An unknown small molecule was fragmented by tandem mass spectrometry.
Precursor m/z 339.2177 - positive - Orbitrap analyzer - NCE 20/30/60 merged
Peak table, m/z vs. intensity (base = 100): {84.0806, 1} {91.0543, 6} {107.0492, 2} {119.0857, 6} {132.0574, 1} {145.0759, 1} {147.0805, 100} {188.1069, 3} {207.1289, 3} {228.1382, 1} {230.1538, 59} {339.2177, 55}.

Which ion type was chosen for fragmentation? [M+H]+
Enter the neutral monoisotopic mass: 338.2107
Annotated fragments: 230.1538 C15H20NO+; 188.1069 C12H14NO+; 147.0805 C10H11O+; 119.0857 C9H11+; 91.0543 C7H7+
Suggest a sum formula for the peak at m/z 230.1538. C15H20NO+
Deduce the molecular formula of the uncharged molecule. C20H26N4O
Determine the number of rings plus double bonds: 10
Anyone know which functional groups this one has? tertiary amine, aniline nitrogen, benzene ring, piperidine, pyrimidine
Identify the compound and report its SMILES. CN(c1ccncn1)C1CCN(CCc2ccc3c(c2)CCO3)CC1
